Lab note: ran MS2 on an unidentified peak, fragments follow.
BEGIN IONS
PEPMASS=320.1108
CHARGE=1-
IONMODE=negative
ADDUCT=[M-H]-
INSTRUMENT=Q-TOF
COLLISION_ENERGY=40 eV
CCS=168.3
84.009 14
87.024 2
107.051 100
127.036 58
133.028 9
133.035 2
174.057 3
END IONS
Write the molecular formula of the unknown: C17H17F2NO3. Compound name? N-[3-(2,4-difluorophenyl)-2-hydroxypropyl]-2-(3-hydroxyphenyl)acetamide. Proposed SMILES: O=C(Cc1cccc(O)c1)NCC(O)Cc1ccc(F)cc1F.
